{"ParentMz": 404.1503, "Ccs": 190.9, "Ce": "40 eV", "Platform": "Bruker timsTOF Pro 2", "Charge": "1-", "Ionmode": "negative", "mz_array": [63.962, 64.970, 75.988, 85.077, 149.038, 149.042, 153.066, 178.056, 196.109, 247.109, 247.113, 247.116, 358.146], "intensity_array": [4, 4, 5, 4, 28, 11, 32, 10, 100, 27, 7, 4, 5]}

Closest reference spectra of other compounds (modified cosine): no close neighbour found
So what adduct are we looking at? [M+HCOO]-
Write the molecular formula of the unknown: C15H25N3O5S
Precursor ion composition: C16H26N3O7S-
Top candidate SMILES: O=C(NC1CC1)C(=O)N1CCN(S(=O)(=O)CC2CCCCO2)CC1
Can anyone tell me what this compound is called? N-cyclopropyl-2-{4-[(oxan-2-yl)methanesulfonyl]piperazin-1-yl}-2-oxoacetamide
